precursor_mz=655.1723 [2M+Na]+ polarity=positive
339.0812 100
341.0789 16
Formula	C13H20N2O3S2
Instrument	Bruker timsTOF Pro 2
Collision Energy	60 eV
Ccs	238.7
